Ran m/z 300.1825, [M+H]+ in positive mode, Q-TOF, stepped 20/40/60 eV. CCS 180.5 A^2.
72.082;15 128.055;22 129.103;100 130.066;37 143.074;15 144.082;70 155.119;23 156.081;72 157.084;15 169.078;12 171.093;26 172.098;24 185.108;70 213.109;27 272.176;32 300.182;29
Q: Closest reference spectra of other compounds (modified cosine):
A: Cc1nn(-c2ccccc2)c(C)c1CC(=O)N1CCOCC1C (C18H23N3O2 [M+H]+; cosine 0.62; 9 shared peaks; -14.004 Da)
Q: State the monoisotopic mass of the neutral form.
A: 299.1746
Q: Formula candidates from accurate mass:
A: C13H22FN5O2 (-1.8 ppm), C16H21N5O (+2.0 ppm), C13H27F2NO2S (+7.2 ppm), C12H27ClFN3O2 (-7.9 ppm), C9H26N5O4P (+10.0 ppm); 17 CHNOPSFCl formulas within 10 ppm
Q: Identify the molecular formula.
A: C16H21N5O
Q: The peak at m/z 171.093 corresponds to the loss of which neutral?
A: C5H11N3O
Q: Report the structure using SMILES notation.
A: CC(C)NC(=O)CN1CCc2c(nnn2-c2ccccc2)C1
